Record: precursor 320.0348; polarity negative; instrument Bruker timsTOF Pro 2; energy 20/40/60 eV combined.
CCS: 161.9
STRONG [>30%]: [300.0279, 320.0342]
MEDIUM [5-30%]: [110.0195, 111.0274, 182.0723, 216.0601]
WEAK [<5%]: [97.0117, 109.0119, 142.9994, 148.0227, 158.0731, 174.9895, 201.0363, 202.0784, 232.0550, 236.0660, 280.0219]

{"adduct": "[M-H]-", "formula": "C11H13F2N3O2S2", "precursor_ion": "C11H12F2N3O2S2-", "smiles": "Cc1cc(S(=O)(=O)Nc2c(C(F)F)n[nH]c2C)c(C)s1"}
